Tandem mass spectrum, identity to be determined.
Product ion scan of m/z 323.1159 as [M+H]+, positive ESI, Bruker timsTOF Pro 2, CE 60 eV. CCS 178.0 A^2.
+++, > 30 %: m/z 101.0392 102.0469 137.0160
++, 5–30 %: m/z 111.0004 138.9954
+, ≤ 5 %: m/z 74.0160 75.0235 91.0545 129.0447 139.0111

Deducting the [M+H]+ adduct from the precursor gives 323.1159 - 1.0073 = 322.1086 Da.
Of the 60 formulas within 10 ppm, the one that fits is C16H19ClN2O3 (+0.6 ppm, RDBE 8).
Given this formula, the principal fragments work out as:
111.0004 C6H4Cl+, loss of C10H16N2O3
75.0235 C6H3+, loss of C10H17ClN2O3
Identified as Cc1nc(CN(CC(=O)O)C(C)C)oc1-c1ccc(Cl)cc1 (molecular formula C16H19ClN2O3).
